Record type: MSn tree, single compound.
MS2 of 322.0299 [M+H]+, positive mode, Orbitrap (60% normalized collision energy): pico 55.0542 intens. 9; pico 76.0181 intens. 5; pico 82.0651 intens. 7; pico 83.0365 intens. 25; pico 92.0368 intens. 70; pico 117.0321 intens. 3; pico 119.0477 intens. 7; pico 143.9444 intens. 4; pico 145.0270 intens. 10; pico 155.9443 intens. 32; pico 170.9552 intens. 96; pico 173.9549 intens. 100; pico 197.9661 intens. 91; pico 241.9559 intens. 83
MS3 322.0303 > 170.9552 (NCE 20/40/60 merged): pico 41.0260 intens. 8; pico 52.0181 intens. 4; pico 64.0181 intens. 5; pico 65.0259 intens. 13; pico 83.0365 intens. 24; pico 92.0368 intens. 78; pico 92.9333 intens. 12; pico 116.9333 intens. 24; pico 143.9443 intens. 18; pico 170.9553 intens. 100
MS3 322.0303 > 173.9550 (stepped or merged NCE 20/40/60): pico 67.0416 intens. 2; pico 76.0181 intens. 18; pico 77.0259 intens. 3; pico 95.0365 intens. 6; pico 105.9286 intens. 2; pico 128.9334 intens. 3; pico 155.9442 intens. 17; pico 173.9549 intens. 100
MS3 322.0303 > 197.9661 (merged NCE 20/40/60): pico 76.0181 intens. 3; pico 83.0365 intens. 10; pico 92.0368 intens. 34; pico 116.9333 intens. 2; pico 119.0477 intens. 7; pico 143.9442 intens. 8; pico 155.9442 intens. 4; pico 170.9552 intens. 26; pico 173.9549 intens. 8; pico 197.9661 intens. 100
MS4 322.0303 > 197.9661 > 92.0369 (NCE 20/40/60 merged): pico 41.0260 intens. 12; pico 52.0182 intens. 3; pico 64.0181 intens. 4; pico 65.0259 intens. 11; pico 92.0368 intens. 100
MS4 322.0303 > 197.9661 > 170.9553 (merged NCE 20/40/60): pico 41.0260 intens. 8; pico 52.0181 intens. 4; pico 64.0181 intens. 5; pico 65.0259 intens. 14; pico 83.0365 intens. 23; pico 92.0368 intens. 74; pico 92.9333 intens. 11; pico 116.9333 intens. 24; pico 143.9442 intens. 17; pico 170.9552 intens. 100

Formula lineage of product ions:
C12H13BrN5O+ -(C6H8N2O)-> C6H5BrN3+ -(CHBrN)-> C5H4N2+
C12H13BrN5O+ -(C6H8N2O)-> C6H5BrN3+ -(CHN)-> C5H4BrN2+
1. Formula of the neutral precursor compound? C12H12BrN5O
2. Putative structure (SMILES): Brc1ccc2nnc(C(=O)NC(CC)CC#N)n2c1
